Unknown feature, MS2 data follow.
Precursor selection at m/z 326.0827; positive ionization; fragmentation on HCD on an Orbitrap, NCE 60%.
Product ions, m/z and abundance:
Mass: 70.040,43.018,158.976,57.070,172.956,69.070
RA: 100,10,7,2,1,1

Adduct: [M+H]+
Precursor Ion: C15H18Cl2N3O+
Formula: C15H17Cl2N3O
Rdbe: 8
Groups: alcohol, benzene ring, aryl chloride
Smiles: CC(C)(C)C(O)C(=Cc1ccc(Cl)cc1Cl)n1cncn1
Name: Diniconazole
